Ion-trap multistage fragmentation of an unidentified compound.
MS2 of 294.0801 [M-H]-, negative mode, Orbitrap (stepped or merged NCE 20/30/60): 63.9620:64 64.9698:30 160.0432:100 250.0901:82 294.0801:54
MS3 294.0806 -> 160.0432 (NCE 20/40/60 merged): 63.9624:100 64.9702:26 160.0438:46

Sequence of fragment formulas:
C14H16NO4S- -(C8H6O2)-> C6H10NO2S-
- Best-fit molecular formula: C14H17NO4S
- SMILES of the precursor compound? Cc1ccc(S(=O)(=O)N2CC3CCC2C3)cc1C(=O)O
